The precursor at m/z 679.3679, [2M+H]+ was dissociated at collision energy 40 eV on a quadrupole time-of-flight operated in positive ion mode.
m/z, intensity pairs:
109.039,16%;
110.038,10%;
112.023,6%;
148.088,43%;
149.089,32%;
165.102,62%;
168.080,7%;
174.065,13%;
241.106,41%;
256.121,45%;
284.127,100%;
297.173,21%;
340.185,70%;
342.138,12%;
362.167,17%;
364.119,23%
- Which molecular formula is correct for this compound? C17H21N7O
- What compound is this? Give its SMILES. Cc1nn(C(C)(C)C)cc1C(=O)Nc1cccc(-n2nnnc2C)c1
